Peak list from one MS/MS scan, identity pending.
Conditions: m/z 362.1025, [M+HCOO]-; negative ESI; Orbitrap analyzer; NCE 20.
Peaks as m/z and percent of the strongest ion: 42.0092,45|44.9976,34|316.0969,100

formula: C15H16ClN5O
name: N-{[5-(2-chlorophenyl)furan-2-yl]methyl}-1-propyl-1H-tetrazol-5-amine
smiles: CCCn1nnnc1NCc1ccc(-c2ccccc2Cl)o1
